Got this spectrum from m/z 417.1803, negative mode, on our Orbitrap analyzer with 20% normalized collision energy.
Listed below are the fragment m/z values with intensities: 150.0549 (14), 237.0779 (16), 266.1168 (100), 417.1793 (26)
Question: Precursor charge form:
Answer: [M-H]-
Question: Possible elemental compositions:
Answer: C21H36ClO2PS (+3.3 ppm), C17H27F5N2O4 (-3.6 ppm), C25H26N2O4 (-4.0 ppm); 69 CHNOPSFCl formulas within 5 ppm
Question: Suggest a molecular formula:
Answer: C25H26N2O4
Question: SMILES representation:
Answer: CCOc1ccc(NC(=O)C(Cc2ccccc2)NC(=O)c2ccc(OC)cc2)cc1
